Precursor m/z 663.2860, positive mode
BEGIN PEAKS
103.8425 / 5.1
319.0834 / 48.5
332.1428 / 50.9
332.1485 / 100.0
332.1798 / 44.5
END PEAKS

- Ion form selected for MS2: [2M+H]+
- Which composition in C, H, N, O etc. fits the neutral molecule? C16H20F3NO3
- The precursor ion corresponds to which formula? C32H41F6N2O6+
- Instrument: Bruker timsTOF Pro 2
- CE: 20/40/60 eV combined
- CCS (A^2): 239.6
